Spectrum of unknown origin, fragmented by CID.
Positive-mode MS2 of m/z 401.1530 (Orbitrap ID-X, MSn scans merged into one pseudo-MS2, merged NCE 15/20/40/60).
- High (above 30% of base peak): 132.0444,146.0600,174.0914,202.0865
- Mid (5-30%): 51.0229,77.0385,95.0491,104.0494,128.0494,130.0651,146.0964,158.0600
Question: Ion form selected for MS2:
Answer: [M+H]+
Question: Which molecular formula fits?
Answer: C21H24N2O4S
Question: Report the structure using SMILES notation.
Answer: CC(C)c1cccc(S(=O)(=O)NC(=O)CCC2Cc3ccccc3NC2=O)c1
